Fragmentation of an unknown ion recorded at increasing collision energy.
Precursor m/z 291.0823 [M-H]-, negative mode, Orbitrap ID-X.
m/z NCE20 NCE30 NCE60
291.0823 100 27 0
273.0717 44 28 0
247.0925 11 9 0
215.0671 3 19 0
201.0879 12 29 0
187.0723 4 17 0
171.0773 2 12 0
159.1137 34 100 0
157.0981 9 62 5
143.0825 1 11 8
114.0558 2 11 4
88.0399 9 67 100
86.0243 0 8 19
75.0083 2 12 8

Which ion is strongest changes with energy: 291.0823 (C10H15N2O8-) at the low end, 88.0399 (C3H6NO2-) at the high end.
1. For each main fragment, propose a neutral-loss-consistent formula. 273.0717 C10H13N2O7-, 247.0925 C9H15N2O6-, 215.0671 C8H11N2O5-, 201.0879 C8H13N2O4-, 187.0723 C7H11N2O4-, 171.0773 C7H11N2O3-, 159.1137 C7H15N2O2-, 157.0981 C7H13N2O2-
2. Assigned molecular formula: C10H16N2O8
3. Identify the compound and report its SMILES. O=C(O)CN(CCN(CC(=O)O)CC(=O)O)CC(=O)O
4. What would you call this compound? EDTA
